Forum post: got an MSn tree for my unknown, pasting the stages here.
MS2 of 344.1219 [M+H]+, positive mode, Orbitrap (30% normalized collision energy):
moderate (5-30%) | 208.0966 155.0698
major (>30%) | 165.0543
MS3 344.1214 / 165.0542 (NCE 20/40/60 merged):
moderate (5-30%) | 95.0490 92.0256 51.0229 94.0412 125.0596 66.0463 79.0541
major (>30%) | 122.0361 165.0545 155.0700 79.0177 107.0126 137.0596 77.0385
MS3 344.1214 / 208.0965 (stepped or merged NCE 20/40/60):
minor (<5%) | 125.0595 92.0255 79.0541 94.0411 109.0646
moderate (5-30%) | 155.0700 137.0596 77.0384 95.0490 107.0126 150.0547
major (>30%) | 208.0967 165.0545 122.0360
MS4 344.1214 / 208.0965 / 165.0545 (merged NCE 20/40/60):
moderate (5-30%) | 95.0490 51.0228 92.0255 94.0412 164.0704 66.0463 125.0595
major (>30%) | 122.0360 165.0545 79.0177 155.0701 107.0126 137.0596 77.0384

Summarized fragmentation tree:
C15H17F3N3O3+, minus C6H8F3N3 gives C9H9O3+
C15H17F3N3O3+, minus C4H3F3N2 gives C11H14NO3+, minus C2H5N gives C9H9O3+
Question: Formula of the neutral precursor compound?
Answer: C15H16F3N3O3
Question: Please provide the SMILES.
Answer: O(C)c1cc(OC)cc(C(=O)NCCn2ccc(C(F)(F)F)n2)c1
